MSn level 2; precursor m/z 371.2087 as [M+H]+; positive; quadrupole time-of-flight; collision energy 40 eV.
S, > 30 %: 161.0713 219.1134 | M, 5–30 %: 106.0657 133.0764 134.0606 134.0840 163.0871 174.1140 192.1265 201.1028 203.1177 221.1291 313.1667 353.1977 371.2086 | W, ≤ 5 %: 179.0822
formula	C20H26N4O3
groups	amide, aniline nitrogen, pyridine, morpholine, pyrrolidine
smiles	Cc1cc(C2CCCN2C(=O)c2ccc(N3CC(C)OC(C)C3)nc2)on1
